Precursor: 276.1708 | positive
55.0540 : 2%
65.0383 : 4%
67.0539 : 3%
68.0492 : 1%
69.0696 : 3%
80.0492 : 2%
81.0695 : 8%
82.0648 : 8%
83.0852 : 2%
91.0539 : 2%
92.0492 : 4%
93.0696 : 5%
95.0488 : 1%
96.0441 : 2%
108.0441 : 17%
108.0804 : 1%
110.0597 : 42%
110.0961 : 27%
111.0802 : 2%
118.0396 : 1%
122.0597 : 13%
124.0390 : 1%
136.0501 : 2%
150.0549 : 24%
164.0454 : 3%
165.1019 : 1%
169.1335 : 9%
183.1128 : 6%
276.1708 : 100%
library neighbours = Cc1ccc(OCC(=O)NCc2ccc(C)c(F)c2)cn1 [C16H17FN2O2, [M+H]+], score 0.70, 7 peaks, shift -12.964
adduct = [M+H]+
formula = C15H21N3O2
fragments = 150.0549 C8H8NO2+, 110.0961 C7H12N+, 110.0597 C6H8NO+
groups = amide, secondary amine, pyridine, pyrrolidine
smiles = O=C(COCc1ccccn1)NC12CCCC1NCC2
instrument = Orbitrap ID-X
collision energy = stepped or merged NCE 20/45/60
